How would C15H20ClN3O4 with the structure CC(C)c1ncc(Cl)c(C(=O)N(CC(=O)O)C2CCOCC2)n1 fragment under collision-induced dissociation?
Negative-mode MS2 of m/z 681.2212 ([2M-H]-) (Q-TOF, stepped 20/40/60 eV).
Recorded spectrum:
| m/z | rel. int. | ion |
|---|---|---|
| 155.038 | 32 | C7H8ClN2- |
| 268.122 | 17 | C13H19ClN3O- |
| 296.117 | 4 | C14H19ClN3O2- |
| 340.106 | 100 | C15H19ClN3O4- |
Collision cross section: 253.5
